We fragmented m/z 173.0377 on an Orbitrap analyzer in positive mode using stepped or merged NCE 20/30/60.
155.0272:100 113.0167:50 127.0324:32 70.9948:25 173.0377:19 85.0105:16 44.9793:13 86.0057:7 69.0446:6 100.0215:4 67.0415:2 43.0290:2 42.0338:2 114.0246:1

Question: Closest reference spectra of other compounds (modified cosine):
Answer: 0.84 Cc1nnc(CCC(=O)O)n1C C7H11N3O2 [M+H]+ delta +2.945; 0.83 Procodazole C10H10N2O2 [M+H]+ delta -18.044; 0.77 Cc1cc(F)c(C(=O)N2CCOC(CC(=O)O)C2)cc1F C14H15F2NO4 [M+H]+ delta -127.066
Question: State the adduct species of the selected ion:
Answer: [M+H]+
Question: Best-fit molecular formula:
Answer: C6H8N2O2S
Question: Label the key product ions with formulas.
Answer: 155.0272 C6H7N2OS+; 127.0324 C5H7N2S+; 113.0167 C4H5N2S+; 100.0215 C4H6NS+; 86.0057 C3H4NS+
Question: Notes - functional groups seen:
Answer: carboxylic acid, thiazole
Question: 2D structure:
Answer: C(Cc1csc(N)n1)C(=O)O
